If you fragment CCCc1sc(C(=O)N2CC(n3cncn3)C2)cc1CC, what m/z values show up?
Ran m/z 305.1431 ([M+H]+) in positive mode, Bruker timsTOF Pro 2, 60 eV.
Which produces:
mz = 67.055, 77.039, 79.055, 80.062, 91.055, 96.003, 97.011, 105.071, 109.011, 111.025, 123.027, 124.035, 139.021, 152.030, 181.069
Int. = 25, 52, 97, 88, 659, 32, 155, 72, 52, 27, 414, 999, 26, 290, 287
ion = -, -, -, -, -, -, -, -, C6H5S+, C6H7S+, C7H7S+, C7H8S+, C7H7OS+, -, C10H13OS+
